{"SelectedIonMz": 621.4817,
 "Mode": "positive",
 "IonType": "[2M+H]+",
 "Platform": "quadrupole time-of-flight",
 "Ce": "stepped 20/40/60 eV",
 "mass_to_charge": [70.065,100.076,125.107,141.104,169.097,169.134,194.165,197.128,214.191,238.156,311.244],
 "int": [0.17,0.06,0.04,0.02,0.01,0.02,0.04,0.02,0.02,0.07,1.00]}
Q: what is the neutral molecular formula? C16H30N4O2
Major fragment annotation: 311.244 C16H31N4O2+, 238.156 C12H20N3O2+, 194.165 C11H20N3+, 125.107 C7H13N2+, 100.076 C5H10NO+, 70.065 C4H8N+
Annotation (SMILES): CCN(CC)C(=O)N1CCCC(CNC(=O)C2CCCN2)C1
